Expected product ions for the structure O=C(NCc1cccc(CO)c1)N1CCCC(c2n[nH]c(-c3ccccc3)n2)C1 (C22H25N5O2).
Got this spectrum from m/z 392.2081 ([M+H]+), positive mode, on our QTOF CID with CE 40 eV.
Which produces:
Peak m/z   I          annotation
--------------------------------
120.0812   3          C8H10N+
121.0653   8          C8H9O+
198.1030   6          C12H12N3+
200.1184   6          C12H14N3+
210.1029   8          C13H12N3+
212.1185   31         C13H14N3+
227.1293   5          C13H15N4+
229.1452   12         C13H17N4+
238.0977   11         C14H12N3O+
255.1246   100        C14H15N4O+
CCS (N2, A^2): 183.7
